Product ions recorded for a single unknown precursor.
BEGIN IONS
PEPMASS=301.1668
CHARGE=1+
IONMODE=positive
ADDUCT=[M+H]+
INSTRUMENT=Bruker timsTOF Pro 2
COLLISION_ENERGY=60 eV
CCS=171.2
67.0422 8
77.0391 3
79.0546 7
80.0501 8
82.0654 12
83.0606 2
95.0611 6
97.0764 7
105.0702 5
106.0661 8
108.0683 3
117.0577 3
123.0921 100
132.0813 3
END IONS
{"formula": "C16H20N4O2", "smiles": "Cc1cc(C)n(C(C)C(=O)NC(C(N)=O)c2ccccc2)n1", "name": "N-[carbamoyl(phenyl)methyl]-2-(3,5-dimethyl-1H-pyrazol-1-yl)propanamide"}
